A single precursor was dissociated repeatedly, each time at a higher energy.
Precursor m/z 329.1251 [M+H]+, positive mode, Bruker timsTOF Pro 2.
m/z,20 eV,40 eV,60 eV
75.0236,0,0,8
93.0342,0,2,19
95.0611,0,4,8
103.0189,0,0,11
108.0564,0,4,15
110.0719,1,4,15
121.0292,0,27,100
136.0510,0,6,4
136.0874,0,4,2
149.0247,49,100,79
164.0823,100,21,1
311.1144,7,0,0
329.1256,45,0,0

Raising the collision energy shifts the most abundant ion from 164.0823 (C8H10N3O+) to 121.0292 (C7H5O2+).
1. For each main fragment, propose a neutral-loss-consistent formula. 164.0823 C8H10N3O+; 149.0247 C8H5O3+; 121.0292 C7H5O2+; 110.0719 C5H8N3+; 108.0564 C5H6N3+; 103.0189 C7H3O+; 93.0342 C6H5O+
2. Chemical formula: C16H16N4O4
3. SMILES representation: c1cc(C(=O)NC2CCN(c3cnn(C)c3)C2=O)ccc1C(=O)O
